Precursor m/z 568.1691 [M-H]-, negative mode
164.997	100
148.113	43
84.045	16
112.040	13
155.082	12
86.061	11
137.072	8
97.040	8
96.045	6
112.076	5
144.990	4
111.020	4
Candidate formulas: C33H29FNO5P (-0.6 ppm), C24H35ClF2NO8P (+1.2 ppm), C20H34ClFN7O5PS (+2.0 ppm), C19H35F3N3O9PS (-3.5 ppm), C26H27F4N3O7 (-3.8 ppm); 294 CHNOPSFCl formulas within 5 ppm
What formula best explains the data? C26H27F4N3O7
Write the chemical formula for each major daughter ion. 164.997 C6HF4O-; 148.113 C10H14N-; 84.045 C4H6NO-
Identify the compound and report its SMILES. CC(NC(=O)C(=O)Nc1ccccc1C(C)(C)C)C(=O)NC(CC(=O)O)C(=O)COc1c(F)c(F)cc(F)c1F
Proposed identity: Emricasan
Instrument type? Orbitrap ID-X
Collision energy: NCE 60%
